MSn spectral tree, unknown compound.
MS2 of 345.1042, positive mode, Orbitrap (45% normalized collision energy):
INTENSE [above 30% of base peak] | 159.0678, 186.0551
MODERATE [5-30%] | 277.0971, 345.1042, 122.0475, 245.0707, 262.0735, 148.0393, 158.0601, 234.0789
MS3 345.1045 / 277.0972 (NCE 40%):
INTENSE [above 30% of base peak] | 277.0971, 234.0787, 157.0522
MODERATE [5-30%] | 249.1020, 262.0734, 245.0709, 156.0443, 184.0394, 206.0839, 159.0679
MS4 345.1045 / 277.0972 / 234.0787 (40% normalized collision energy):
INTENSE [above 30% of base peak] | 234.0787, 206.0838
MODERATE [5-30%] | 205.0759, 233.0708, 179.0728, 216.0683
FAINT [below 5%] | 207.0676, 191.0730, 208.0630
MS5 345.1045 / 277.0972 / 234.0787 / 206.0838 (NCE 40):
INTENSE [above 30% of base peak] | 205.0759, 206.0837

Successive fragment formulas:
C18H15F2N2O3+, minus CH2F2O gives C17H13N2O2+, minus C2H3O gives C15H10N2O+, minus CO gives C14H10N2+
ADDUCT: [M+H]+
FORMULA: C18H14F2N2O3
SMILES: COc1ccc2nccc(C(=O)Nc3cccc(OC(F)F)c3)c2c1
NAME: N-[3-(difluoromethoxy)phenyl]-6-methoxyquinoline-4-carboxamide
